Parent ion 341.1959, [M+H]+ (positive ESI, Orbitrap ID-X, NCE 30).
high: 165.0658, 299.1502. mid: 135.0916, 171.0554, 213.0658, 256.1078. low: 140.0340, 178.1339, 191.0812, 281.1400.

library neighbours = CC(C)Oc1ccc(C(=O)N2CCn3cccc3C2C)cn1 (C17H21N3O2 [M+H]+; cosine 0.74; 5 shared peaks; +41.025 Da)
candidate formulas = C14H24F4N4O (0.0 ppm), C9H22F2N10O2 (-2.7 ppm), C12H29N4O5P (+3.1 ppm), C19H24N4O2 (-3.8 ppm), C11H25FN6O5 (+4.6 ppm); 21 CHNOPSFCl formulas within 5 ppm
formula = C19H24N4O2
groups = amide; pyridine; piperazine
smiles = Cc1ccnc(N2CCN(C(=O)c3cccc(OC(C)C)n3)CC2)c1
